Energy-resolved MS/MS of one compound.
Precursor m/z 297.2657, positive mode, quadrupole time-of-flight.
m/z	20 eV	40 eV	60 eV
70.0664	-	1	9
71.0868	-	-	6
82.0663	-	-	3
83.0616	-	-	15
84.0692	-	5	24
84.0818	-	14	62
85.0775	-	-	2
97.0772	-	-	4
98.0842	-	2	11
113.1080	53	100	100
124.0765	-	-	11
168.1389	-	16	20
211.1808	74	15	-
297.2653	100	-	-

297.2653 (C16H33N4O+) rules the low-energy spectrum, and 113.1080 (C6H13N2+) rules the high-energy one.
{"adduct": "[M+H]+", "fragments": "211.1808 C12H23N2O+, 168.1389 C10H18NO+, 124.0765 C7H10NO+, 113.1080 C6H13N2+, 98.0842 C5H10N2+, 84.0818 C5H10N+, 84.0692 C4H8N2+, 83.0616 C4H7N2+", "formula": "C16H32N4O", "smiles": "CCC(CC)C(=O)N1CCN(CCN2CCNCC2)CC1"}
